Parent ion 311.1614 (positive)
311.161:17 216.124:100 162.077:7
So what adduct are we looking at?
[M+H]+
Uncharged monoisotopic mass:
310.1542
Formulas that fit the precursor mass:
C16H18N6O (-0.3 ppm), C12H23FN2O6 (+0.4 ppm), C18H21F3O (-1.1 ppm), C8H20ClFN10 (-1.2 ppm), C16H26N2S2 (+1.2 ppm); 18 CHNOPSFCl formulas within 5 ppm
Candidate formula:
C16H18N6O
Inferred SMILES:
c1cc(OCC2CCCN(c3ccc4nncn4n3)C2)ccn1
Instrument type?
Orbitrap ID-X
Energy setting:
20% (normalized)
